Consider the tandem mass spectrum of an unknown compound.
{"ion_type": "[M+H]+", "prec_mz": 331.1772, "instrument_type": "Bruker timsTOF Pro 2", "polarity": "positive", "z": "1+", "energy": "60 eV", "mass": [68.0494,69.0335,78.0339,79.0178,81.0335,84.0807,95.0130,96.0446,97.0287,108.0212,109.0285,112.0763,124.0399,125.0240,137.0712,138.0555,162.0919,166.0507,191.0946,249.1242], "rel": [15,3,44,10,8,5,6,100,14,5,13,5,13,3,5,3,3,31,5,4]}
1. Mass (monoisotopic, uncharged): 330.1692
2. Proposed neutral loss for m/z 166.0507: C9H15N3
3. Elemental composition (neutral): C17H22N4O3
4. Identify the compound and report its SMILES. C1CC(Cn2cc(C)cn2)N(C(=O)c2ccc(CNC(C)=O)o2)C1
5. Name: N-[(5-{2-[(4-methyl-1H-pyrazol-1-yl)methyl]pyrrolidine-1-carbonyl}furan-2-yl)methyl]acetamide
